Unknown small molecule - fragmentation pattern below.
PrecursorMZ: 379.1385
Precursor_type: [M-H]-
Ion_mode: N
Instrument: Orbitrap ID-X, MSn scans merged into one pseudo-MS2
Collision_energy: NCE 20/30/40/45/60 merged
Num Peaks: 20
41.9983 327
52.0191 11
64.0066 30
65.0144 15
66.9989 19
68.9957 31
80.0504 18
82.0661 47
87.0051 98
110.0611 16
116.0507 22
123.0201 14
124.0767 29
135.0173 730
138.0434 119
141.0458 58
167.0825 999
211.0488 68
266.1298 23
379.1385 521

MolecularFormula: C18H19F3N4O2. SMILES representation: CNC(=O)C1(NC(=O)c2cccc(-n3nccc3C(F)(F)F)c2)CCCC1.
